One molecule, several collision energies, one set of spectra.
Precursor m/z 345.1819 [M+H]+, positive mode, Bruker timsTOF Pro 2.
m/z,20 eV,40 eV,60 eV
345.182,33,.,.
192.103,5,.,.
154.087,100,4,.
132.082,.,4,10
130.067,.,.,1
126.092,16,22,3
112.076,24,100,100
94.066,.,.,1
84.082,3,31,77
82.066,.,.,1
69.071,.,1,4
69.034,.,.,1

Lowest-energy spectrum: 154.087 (C8H12NO2+) on top. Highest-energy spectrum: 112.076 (C6H10NO+) on top.
1. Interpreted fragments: 154.087 C8H12NO2+, 126.092 C7H12NO+, 112.076 C6H10NO+, 84.082 C5H10N+
2. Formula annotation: C19H24N2O4
3. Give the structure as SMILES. COC(=O)C1CCN(C(=O)C2CCCN(C(C)=O)C2)c2ccccc21
